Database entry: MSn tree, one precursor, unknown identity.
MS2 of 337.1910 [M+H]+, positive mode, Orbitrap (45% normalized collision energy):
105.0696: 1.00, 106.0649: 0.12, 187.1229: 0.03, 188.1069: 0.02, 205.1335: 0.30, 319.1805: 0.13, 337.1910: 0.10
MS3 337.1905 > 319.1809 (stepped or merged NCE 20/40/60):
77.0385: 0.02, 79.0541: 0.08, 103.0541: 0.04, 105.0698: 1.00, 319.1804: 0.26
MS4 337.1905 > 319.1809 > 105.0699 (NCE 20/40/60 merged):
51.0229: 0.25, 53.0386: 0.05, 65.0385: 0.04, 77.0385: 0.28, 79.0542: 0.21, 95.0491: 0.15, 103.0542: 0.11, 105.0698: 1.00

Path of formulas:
C21H25N2O2+ -(H2O)-> C21H23N2O+ -(C13H14N2O)-> C8H9+
{"formula": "C21H24N2O2", "name": "N-[4-methyl-3-(2-oxopiperidin-1-yl)phenyl]-2-(3-methylphenyl)acetamide", "smiles": "Cc1cccc(CC(=O)Nc2ccc(C)c(N3CCCCC3=O)c2)c1"}
